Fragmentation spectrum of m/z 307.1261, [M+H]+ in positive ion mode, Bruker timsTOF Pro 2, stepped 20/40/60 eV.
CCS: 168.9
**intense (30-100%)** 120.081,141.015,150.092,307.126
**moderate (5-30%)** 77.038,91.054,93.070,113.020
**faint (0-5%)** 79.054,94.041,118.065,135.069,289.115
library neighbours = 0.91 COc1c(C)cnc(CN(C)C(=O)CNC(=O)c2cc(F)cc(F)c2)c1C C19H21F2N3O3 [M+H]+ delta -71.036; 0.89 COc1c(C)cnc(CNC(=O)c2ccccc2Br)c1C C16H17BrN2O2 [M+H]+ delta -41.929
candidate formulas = C11H19F5N2S (-0.3 ppm), C19H18N2S (-0.8 ppm), C17H20FO2P (+1.1 ppm), C16H16F2N2O2 (+2.7 ppm); 40 CHNOPSFCl formulas within 10 ppm
formula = C16H16F2N2O2
fragments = 289.115 C16H15F2N2O+, 141.015 C7H3F2O+, 120.081 C8H10N+, 113.020 C6H3F2+, 91.054 C7H7+, 77.038 C6H5+
neutral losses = H2O (water) to 289.115
name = 2,4-difluoro-N-[(4-methoxy-3,5-dimethylpyridin-2-yl)methyl]benzamide
smiles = COc1c(C)cnc(CNC(=O)c2ccc(F)cc2F)c1C
